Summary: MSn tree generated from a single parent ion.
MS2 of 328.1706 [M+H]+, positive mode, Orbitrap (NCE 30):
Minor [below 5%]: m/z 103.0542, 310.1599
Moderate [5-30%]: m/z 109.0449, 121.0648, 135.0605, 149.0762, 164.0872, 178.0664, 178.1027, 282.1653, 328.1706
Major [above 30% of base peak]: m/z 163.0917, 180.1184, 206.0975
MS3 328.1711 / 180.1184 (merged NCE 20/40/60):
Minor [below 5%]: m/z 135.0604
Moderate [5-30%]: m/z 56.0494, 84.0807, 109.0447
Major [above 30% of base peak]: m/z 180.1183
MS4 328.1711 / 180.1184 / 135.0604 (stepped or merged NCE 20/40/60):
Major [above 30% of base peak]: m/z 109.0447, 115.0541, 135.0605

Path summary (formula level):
C20H23FNO2+, minus C9H8O2 gives C11H15FN+, minus C2H7N gives C9H8F+
{"formula": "C20H22FNO2", "smiles": "O=C(C(O)Cc1ccccc1)N1CCC(c2ccc(F)cc2)CC1"}
